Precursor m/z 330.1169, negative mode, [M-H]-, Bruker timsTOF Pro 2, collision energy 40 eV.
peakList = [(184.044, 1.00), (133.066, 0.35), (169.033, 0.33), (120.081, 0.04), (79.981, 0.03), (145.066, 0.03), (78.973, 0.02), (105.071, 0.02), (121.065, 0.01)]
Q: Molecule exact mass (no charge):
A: 331.1242
Q: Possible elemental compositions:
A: C18H21NO3S (-0.1 ppm), C9H22ClN5O6 (-5.1 ppm), C14H20F2N3O2P (-5.9 ppm), C17H24Cl2FN (-8.5 ppm); 54 CHNOPSFCl formulas within 10 ppm
Q: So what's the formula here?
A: C18H21NO3S
Q: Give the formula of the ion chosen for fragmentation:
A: C18H20NO3S-
Q: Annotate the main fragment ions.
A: 184.044 C8H10NO2S-, 169.033 C8H9O2S-, 133.066 C9H9O-, 120.081 C8H10N-
Q: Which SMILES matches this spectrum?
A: CCc1ccccc1S(=O)(=O)NCC1CCOc2ccccc21
